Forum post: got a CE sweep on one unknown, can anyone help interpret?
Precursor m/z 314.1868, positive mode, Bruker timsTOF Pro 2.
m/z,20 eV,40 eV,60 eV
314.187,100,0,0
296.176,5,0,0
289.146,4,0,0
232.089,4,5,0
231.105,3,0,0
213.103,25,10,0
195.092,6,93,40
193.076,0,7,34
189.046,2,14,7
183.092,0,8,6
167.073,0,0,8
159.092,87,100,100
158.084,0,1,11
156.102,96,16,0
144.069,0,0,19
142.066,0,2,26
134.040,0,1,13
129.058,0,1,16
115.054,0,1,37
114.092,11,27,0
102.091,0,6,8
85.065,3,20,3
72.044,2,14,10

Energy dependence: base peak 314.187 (C18H24N3O2+) at low CE -> 159.092 (C10H11N2+) at high CE.
Question: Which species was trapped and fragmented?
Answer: [M+H]+
Question: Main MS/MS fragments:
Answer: 213.103 C13H13N2O+; 195.092 C13H11N2+; 193.076 C13H9N2+; 159.092 C10H11N2+; 158.084 C10H10N2+; 156.102 C8H14NO2+; 144.069 C9H8N2+; 142.066 C10H8N+
Question: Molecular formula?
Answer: C18H23N3O2
Question: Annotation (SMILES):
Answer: Cc1ccc2cccc(NC(=O)CCNC(=O)C(C)(C)C)c2n1
Question: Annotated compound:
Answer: 2,2-dimethyl-N-{2-[(2-methylquinolin-8-yl)carbamoyl]ethyl}propanamide
